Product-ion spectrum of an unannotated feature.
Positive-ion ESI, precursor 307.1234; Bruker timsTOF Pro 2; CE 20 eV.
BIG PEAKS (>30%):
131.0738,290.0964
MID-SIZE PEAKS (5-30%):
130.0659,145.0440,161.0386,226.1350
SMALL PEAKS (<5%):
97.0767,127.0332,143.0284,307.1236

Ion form [M+H]+; neutral M computed as 307.1234 - 1.0073 = 306.1161.
Even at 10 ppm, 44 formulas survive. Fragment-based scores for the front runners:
C14H18N4O2S +3.5 ppm, 100%
C12H20FN2O4P +5.4 ppm, 95%
C9H19ClN8S +6.3 ppm, 83%
C9H18F4N4OS +7.8 ppm, 88%
The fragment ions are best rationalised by C14H18N4O2S (delta +3.5 ppm, RDBE 8).
Observed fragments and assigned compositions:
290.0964 C14H16N3O2S+, loss of ammonia (H3N)
143.0284 C5H7N2OS+, loss of C9H12N2O
131.0738 C9H9N+, loss of C5H10N3O2S
130.0659 C9H8N+, loss of C5H11N3O2S
Fragment-to-structure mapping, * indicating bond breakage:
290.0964 *C1c2ccccc2CC1NS(=O)(=O)c1cn(C)c(C)n1
131.0738 *C1Cc2ccccc2C1N
130.0659 *C1Cc2ccccc2C1N
ID: Cc1nc(S(=O)(=O)NC2Cc3ccccc3C2N)cn1C  FORMULA: C14H18N4O2S
Positional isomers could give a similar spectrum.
